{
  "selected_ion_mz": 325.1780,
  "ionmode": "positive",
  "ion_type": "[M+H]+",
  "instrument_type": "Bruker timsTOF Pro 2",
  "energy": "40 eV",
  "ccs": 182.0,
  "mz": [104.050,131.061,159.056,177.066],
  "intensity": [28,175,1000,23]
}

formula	C17H20N6O
groups	amide, pyridine, imidazole
name	7-{5-methylimidazo[1,2-a]pyridine-2-carbonyl}-3-(propan-2-yl)-5H,6H,7H,8H-[1,2,4]triazolo[4,3-a]pyrazine
smiles	Cc1cccc2nc(C(=O)N3CCn4c(nnc4C(C)C)C3)cn12
